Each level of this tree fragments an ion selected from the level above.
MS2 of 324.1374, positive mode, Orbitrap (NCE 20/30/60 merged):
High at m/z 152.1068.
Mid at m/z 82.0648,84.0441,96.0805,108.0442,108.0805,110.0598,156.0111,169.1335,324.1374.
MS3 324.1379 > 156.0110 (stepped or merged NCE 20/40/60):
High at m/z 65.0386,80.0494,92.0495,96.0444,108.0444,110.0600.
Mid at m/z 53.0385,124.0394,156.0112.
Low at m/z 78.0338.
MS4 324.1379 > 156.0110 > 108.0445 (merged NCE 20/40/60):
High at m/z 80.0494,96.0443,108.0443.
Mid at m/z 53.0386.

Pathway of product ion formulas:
C15H22N3O3S+ -(C9H16N2O)-> C6H6NO2S+ -(OS)-> C6H6NO+
How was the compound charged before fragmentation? [M+H]+. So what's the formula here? C15H21N3O3S. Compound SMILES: O=C(NS(=O)(=O)Cc1ccccn1)C1CC1C1CCNCC1.
